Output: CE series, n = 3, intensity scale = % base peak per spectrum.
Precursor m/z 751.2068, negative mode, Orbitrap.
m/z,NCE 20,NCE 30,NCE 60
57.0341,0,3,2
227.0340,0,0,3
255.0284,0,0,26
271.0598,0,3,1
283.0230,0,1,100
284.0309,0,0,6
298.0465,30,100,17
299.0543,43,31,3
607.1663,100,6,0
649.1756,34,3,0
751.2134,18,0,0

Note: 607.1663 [C28H31O15-] is the top peak at low CE, replaced by 283.0230 [C15H7O6-] once the energy is high.
Adduct: [M-H]-. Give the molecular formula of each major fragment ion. 649.1756 C30H33O16-, 607.1663 C28H31O15-, 299.0543 C16H11O6-, 298.0465 C16H10O6-, 283.0230 C15H7O6-, 255.0284 C14H7O5-. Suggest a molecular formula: C34H40O19. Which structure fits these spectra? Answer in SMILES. COc1cc(O)c2c(=O)c(OC3OC(COC(=O)CC(C)(O)CC(=O)O)C(OC4OC(C)C(O)C(O)C4O)C(O)C3O)c(-c3ccc(O)cc3)oc2c1.
